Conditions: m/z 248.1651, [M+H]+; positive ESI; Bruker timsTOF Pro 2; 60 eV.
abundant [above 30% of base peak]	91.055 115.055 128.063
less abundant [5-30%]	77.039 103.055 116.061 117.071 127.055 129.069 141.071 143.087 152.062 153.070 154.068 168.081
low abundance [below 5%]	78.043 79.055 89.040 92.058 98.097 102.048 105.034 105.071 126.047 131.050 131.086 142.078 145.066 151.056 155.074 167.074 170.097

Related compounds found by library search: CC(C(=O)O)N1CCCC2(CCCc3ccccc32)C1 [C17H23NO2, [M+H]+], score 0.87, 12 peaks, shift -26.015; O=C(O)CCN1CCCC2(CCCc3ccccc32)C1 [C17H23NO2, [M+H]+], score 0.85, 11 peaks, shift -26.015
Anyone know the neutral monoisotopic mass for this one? 247.1572
Possible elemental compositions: C8H21N7S (-0.4 ppm), C12H22FNO3 (-2.2 ppm), C15H21NO2 (+2.4 ppm), C10H22ClN5 (+5.9 ppm), C8H18FN7O (+8.6 ppm)
Formula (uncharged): C15H21NO2
Diagnostic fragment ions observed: 91.055 = benzyl/tropylium; 77.039 = phenyl
Any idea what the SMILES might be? CCCN1CCC(c2ccccc2C(=O)O)CC1
